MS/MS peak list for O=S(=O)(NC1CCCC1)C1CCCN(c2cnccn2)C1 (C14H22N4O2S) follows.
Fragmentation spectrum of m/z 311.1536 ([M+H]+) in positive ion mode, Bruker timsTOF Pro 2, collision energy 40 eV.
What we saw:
Minor (up to 5%)	82.065 [C5H8N+] 96.056 [C4H6N3+] 107.061 [C6H7N2+] 119.061 [C7H7N2+] 145.077 [C9H9N2+]
Intermediate (5 to 30%)	81.045 [C4H5N2+] 120.056 [C6H6N3+] 311.154 [C14H23N4O2S+]
Dominant (over 30%)	108.056 [C5H6N3+] 134.072 [C7H8N3+] 162.103 [C9H12N3+] 163.111
Collision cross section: 172.1
